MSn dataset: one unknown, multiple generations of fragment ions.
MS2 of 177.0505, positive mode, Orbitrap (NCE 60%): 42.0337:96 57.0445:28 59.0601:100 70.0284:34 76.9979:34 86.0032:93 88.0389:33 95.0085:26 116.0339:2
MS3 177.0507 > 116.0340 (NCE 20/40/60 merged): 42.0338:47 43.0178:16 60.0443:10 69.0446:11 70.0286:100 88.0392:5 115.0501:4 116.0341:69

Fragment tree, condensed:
C5H9N2O5+ -(CH3NO2)-> C4H6NO3+
{"adduct": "[M+H]+", "formula": "C5H8N2O5", "smiles": "NC(CNC(=O)C(=O)O)C(=O)O", "name": "Dencichin"}
